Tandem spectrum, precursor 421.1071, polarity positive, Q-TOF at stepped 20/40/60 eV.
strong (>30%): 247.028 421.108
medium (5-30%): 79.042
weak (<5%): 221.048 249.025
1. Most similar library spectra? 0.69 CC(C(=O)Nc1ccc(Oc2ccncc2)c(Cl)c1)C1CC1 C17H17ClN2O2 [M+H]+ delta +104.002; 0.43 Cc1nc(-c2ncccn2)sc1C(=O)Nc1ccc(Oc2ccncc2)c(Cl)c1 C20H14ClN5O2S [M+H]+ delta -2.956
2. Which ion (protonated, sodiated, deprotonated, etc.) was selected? [M+H]+
3. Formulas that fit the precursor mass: C13H19F3N2O10 (+1.5 ppm), C19H24Cl2F2N2S (-1.7 ppm), C22H17ClN4O3 (+2.2 ppm), C12H18ClFN10O2S (-2.2 ppm), C17H22F6OS2 (-4.3 ppm); 253 CHNOPSFCl formulas within 10 ppm
4. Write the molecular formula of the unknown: C22H17ClN4O3
5. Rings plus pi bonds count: 16
6. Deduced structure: Cn1nc(CC(=O)Nc2ccc(Oc3ccncc3)c(Cl)c2)c2ccccc2c1=O
